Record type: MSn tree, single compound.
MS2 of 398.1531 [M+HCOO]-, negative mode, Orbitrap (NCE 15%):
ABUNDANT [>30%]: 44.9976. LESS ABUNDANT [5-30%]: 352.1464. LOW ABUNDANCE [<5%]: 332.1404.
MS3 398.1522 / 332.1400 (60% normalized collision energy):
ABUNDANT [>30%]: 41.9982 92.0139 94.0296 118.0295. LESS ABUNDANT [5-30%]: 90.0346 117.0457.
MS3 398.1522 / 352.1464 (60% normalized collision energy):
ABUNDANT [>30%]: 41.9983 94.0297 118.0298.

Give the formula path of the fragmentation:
C18H22F2N3O5-, minus CH3FO2 gives C17H19FN3O3-
C18H22F2N3O5-, minus CH2O2 gives C17H20F2N3O3-
FORMULA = C17H21F2N3O3
SMILES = O=C(NC1CC1)C1CCCN(C(=O)c2cccc(OCC(F)F)n2)C1
